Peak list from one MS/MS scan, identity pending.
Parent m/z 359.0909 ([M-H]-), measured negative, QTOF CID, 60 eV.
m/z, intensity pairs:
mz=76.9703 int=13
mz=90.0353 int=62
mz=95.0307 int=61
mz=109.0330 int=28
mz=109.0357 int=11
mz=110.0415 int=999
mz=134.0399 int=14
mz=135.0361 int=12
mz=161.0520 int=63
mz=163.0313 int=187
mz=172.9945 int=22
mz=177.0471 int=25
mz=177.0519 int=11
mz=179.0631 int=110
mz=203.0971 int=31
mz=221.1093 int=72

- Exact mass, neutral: 360.0978
- What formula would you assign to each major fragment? 179.0631 C9H8FN2O-, 163.0313 C8H4FN2O-, 110.0415 C6H5FN-
- what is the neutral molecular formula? C15H21FN2O3S2
- What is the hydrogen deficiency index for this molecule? 6
- Does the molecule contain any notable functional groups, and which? amide; aniline nitrogen; sulfonamide; thioether; benzene ring; aryl fluoride
- What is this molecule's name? N-{4-fluoro-2-[2-(propan-2-yl)thiomorpholine-4-carbonyl]phenyl}methanesulfonamide
- Elucidated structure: CC(C)C1CN(C(=O)c2cc(F)ccc2NS(C)(=O)=O)CCS1
